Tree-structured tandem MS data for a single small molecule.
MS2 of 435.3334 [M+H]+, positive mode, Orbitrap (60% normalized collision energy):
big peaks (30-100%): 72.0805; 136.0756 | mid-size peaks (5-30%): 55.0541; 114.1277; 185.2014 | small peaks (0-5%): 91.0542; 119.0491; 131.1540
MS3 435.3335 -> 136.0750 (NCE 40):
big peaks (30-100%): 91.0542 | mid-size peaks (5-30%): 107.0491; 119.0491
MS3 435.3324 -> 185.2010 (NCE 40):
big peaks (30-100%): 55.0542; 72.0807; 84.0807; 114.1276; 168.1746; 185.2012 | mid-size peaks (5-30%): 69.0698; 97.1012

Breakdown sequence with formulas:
C24H43N4O3+ -(C16H33N3O2)-> C8H10NO+
C24H43N4O3+ -(C13H18N2O3)-> C11H25N2+
formula	C24H42N4O3
class	Carboxylic acids and derivatives / Amino acids, peptides, and analogues
name	Philanthotoxin-74
smiles	CCCC(=O)NC(Cc1ccc(O)cc1)C(=O)NCCCCCCCNCCCCN
